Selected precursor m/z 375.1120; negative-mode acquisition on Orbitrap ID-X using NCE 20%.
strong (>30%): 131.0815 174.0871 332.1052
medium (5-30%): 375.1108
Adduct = [M-H]-
Candidate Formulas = C17H20N4O4S (-3.3 ppm), C17H25FO4S2 (+3.8 ppm), C12H23F2N2O7P (-4.8 ppm); 61 CHNOPSFCl formulas within 5 ppm
Formula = C17H20N4O4S
Fragments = 332.1052 C16H18N3O3S-, 174.0871 C6H12N3O3-, 131.0815 C5H11N2O2-
Smiles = NC(=O)NCCCC(NC(=O)Cc1csc(-c2ccccc2)n1)C(=O)O
